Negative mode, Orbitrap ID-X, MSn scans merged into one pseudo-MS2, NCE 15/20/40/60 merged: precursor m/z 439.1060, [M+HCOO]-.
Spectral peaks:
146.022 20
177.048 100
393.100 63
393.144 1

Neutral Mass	394.1075
Formula	C18H17F3N4OS
Smiles	Cc1nn(CCNC(=O)c2ccc(C(F)(F)F)nc2)c(C)c1-c1ccsc1
